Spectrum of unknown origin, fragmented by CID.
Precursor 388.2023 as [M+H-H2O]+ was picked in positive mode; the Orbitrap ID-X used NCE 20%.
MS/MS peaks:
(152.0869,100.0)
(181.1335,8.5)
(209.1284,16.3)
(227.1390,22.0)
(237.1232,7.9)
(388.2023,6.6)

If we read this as [M+H-H2O]+, the neutral should be 388.2023 + 17.0033 = 405.2056 Da.
Elemental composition C21H28FN3O4 (-2.0 ppm, RDBE 9), picked from 41 formulas within 5 ppm.
Annotated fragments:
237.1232 C12H17N2O3+, loss of C9H10FN
209.1284 C11H17N2O2+, loss of C10H10FNO
181.1335 C10H17N2O+, loss of C11H10FNO2
152.0869 C9H11FN+, loss of C12H16N2O3
Confirmed: CC1CC(C)CC2(C1)NC(=O)N(CC(=O)NC(C)C(O)c1ccc(F)cc1)C2=O (C21H28FN3O4).
